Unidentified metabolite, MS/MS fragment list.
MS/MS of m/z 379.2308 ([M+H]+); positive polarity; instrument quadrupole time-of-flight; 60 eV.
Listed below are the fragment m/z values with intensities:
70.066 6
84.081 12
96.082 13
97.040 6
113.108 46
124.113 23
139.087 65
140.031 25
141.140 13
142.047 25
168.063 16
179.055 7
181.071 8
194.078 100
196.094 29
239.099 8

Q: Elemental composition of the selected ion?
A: C20H29F2N4O+
Q: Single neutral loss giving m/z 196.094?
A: C9H17N3O
Q: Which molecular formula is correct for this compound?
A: C20H28F2N4O
Q: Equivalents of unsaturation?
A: 8
Q: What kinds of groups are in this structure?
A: tertiary amine; aniline nitrogen; urea; benzene ring; pyrrolidine; aryl fluoride
Q: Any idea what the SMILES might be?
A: O=C(NCC1CCN(c2ccc(F)c(F)c2)C1)N1CCC(N2CCCC2)C1
